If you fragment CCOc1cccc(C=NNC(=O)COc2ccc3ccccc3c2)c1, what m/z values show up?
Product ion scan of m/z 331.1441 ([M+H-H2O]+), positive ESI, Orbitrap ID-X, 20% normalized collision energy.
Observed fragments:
mz,intensity
122.0596,100
331.1442,91
208.0752,86
303.1488,85
180.0804,32
